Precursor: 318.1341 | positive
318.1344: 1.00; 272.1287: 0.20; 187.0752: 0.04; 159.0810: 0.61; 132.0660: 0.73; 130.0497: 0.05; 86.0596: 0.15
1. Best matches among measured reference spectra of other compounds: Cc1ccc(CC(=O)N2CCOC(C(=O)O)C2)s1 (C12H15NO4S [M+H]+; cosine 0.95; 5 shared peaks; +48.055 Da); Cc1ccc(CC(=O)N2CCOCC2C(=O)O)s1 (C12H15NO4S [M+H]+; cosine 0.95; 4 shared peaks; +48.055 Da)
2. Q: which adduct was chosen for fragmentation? [M+H]+
3. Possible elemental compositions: C17H19NO5 (+1.6 ppm), C11H21F2NO7 (-5.6 ppm), C7H18ClF2N9O (-7.1 ppm), C12H25F2NO2S2 (-8.4 ppm); 45 CHNOPSFCl formulas within 10 ppm
4. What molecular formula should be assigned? C17H19NO5
5. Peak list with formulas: 272.1287 C16H18NO3+; 159.0810 C11H11O+; 132.0660 C5H10NO3+
6. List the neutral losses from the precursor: CH2O2 (formic acid (or H2O + CO)) to 272.1287
7. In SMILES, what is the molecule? Cc1cc2occ(CC(=O)N3CCOC(C(=O)O)C3)c2cc1C
8. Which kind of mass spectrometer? Bruker timsTOF Pro 2
9. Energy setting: 20 eV
10. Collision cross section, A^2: 174.3
